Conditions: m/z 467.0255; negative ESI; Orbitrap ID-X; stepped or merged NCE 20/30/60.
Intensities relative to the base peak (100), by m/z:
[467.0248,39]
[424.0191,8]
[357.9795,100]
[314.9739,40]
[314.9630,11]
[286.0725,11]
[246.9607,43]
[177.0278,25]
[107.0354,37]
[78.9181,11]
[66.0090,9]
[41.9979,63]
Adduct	[M-H]-
Formula	C20H14BrFN6O2
Smiles	Cn1c(=O)[nH]c(=O)c2c1n1c(-c3ccc(Br)cc3)nnc1n2Cc1ccc(F)cc1
